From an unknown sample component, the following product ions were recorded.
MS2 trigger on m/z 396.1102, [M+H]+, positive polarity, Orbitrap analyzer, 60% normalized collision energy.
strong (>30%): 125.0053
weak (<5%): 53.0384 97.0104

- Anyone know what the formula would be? C17H16F3N5OS
- What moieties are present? amide; pyridine; piperazine; thiophene; trifluoromethyl
- What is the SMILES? Cc1ccc(C(=O)N2CCN(c3nnc4ccc(C(F)(F)F)cn34)CC2)s1
- Compound: 1-(5-METHYLTHIOPHENE-2-CARBONYL)-4-[6-(TRIFLUOROMETHYL)-[1,2,4]TRIAZOLO[4,3-A]PYRIDIN-3-YL]PIPERAZINE
